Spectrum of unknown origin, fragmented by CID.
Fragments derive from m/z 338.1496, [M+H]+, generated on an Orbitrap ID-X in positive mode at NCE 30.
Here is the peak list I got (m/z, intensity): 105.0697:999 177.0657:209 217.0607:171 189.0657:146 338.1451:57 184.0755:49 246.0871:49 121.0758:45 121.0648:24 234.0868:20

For [M+H]+ the neutral molecule weighs 338.1496 - 1.0073 = 337.1423.
How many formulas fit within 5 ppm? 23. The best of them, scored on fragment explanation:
C9H17F2N9O3 +0.2 ppm, 88%
C19H19N3O3 -0.9 ppm, 100%
C13H20N7O2P +2.1 ppm, 86%
C16H20FN3O4 -4.3 ppm, 100%
Result: C19H19N3O3 (-0.9 ppm, RDBE 12). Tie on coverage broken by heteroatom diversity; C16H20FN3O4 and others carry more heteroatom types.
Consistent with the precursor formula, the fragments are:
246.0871 C12H12N3O3+, loss of C7H8
217.0607 C11H9N2O3+, loss of C8H11N
189.0657 C10H9N2O2+, loss of C9H11NO
177.0657 C9H9N2O2+, loss of C10H11NO
105.0697 C8H9+, loss of C11H11N3O3
Suggested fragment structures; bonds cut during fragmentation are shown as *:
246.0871 *CNC(=O)COc1cc(=O)n2cccc(C)c2n1
217.0607 *C(=O)COc1cc(=O)n2cccc(C)c2n1
189.0657 *COc1cc(=O)n2cccc(C)c2n1
177.0657 *Oc1cc(=O)n2cccc(C)c2n1
Structure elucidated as c1ccc(C)c2nc(OCC(=O)NCc3ccc(C)cc3)cc(=O)n12; its formula is C19H19N3O3.
